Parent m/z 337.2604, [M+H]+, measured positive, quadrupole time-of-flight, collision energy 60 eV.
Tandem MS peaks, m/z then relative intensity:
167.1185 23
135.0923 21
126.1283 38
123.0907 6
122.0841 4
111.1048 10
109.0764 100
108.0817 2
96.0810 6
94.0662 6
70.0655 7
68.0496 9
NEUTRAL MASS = 336.2525
PRECURSOR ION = C18H33N4O2+
FRAGMENTS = 167.1185 C9H15N2O+; 135.0923 C8H11N2+; 126.1283 C8H16N+; 111.1048 C7H13N+; 109.0764 C6H9N2+; 94.0662 C6H8N+; 70.0655 C4H8N+; 68.0496 C4H6N+
DIAGNOSTIC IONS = 70.0655 = pyrrolinium (proline/pyrrolidine immonium)
FORMULA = C18H32N4O2
RDBE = 5
GROUPS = amide; methoxy; tertiary amine; pyrrolidine; pyrazole
SMILES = Cc1nn(CCOC)c(C)c1CNC(=O)C(C(C)C)N1CCCC1
NAME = N-{[1-(2-methoxyethyl)-3,5-dimethyl-1H-pyrazol-4-yl]methyl}-3-methyl-2-(pyrrolidin-1-yl)butanamide
